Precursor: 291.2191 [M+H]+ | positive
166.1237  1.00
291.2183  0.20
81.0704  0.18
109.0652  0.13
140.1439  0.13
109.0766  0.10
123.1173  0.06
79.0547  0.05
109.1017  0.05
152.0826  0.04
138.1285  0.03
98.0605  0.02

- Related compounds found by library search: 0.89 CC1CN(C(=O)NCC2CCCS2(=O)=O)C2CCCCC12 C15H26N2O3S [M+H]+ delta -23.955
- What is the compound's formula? C16H26N4O
- SMILES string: CC1CN(C(=O)NCCc2cnn(C)c2)C2CCCCC12
- MS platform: Bruker timsTOF Pro 2
- CE: 20/40/60 eV combined
